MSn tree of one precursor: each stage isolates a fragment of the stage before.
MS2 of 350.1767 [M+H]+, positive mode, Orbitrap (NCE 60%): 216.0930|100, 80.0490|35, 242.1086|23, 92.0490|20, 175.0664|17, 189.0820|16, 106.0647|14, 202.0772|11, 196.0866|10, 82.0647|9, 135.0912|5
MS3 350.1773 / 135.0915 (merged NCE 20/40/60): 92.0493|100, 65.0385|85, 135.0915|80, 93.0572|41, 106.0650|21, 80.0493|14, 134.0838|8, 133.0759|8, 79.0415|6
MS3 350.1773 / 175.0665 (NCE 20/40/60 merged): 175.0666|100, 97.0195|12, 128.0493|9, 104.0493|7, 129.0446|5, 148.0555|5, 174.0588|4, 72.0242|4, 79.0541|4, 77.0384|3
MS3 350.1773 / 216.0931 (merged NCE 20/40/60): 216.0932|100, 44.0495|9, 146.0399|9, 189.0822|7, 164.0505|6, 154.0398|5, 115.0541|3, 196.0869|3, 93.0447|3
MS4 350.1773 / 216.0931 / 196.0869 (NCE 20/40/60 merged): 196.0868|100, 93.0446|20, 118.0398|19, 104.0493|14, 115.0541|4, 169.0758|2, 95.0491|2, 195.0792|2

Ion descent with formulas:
C20H21FN5+, minus C12H10FN3 gives C8H11N2+
C20H21FN5+, minus C10H13N3 gives C10H8FN2+
C20H21FN5+, minus C8H10N2 gives C12H11FN3+, minus FH gives C12H10N3+
Q: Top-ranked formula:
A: C20H20FN5
Q: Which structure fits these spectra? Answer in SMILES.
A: c1(-c2ncnc(N3CCN(Cc4ccncc4)CC3)c2F)ccccc1
